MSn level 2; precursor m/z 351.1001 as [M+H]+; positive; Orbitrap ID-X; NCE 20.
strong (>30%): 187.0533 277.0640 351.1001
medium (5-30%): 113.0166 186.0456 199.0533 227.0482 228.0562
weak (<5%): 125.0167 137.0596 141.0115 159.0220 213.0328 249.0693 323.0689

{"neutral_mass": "350.0936", "formula": "C16H18N2O5S", "smiles": "CCOC(=O)Cc1csc(NC(=O)COc2ccc(OC)cc2)n1"}
